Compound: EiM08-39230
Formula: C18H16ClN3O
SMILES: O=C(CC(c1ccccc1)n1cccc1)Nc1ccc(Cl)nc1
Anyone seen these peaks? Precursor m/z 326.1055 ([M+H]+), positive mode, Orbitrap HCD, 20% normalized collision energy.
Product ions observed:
<peak_list>
  <pt m_z="105.0694" rel_int="50" ann="C8H9+"/>
  <pt m_z="129.0209" rel_int="8" ann="C5H6ClN2+"/>
  <pt m_z="155.0003" rel_int="11" ann="C6H4ClN2O+"/>
  <pt m_z="156.0805" rel_int="75" ann="C11H10N+"/>
  <pt m_z="217.0530" rel_int="100"/>
  <pt m_z="218.0368" rel_int="41"/>
  <pt m_z="259.0639" rel_int="8" ann="C14H12ClN2O+"/>
  <pt m_z="326.1050" rel_int="11" ann="C18H17ClN3O+"/>
</peak_list>
